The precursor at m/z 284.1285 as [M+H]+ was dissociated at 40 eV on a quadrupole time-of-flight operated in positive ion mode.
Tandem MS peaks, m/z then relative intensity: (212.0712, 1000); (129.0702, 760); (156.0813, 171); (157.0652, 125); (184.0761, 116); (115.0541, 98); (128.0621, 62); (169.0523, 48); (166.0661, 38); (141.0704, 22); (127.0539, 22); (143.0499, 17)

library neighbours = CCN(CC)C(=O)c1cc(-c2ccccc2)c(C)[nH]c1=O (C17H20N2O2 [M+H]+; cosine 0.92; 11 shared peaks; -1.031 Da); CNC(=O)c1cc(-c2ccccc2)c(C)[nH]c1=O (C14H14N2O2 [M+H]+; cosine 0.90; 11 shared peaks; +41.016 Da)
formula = C17H17NO3
fragments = 212.0712 C13H10NO2+; 184.0761 C12H10NO+; 169.0523 C11H7NO+; 166.0661 C12H8N+; 156.0813 C11H10N+
groups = ester, benzene ring, pyridine
name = but-3-en-1-yl 6-methyl-2-oxo-5-phenyl-1,2-dihydropyridine-3-carboxylate
smiles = C=CCCOC(=O)c1cc(-c2ccccc2)c(C)[nH]c1=O
